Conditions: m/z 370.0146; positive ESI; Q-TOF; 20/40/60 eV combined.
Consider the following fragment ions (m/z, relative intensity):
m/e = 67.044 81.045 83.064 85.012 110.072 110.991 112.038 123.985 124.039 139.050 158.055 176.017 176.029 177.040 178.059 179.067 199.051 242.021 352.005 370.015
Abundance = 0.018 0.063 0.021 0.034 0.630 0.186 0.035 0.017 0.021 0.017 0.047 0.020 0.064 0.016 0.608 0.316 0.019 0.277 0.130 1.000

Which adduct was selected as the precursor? [M+H]+. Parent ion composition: C11H11F3N3O4S2+. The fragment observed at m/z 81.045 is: C4H5N2+. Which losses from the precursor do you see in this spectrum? H2O (water) to 352.005. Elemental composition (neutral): C11H10F3N3O4S2. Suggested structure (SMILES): n1(CC(F)(F)F)nc(NS(=O)(=O)c2cc(C(=O)O)cs2)cc1C. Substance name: 5-{[5-methyl-1-(2,2,2-trifluoroethyl)-1H-pyrazol-3-yl]sulfamoyl}thiophene-3-carboxylic acid.
